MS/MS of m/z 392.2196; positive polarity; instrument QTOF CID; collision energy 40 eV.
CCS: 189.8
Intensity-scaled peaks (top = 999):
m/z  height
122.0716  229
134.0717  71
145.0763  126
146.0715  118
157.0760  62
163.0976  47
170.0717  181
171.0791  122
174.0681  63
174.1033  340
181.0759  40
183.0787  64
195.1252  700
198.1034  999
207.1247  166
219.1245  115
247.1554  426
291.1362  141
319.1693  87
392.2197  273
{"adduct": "[M+H]+", "formula": "C21H25N7O", "name": "N,N,4,5-tetramethyl-6-[(3R)-3-[(1,5-naphthyridin-4-yl)amino]pyrrolidin-1-yl]pyrimidine-2-carboxamide", "smiles": "Cc1nc(C(=O)N(C)C)nc(N2CCC(Nc3ccnc4cccnc34)C2)c1C"}
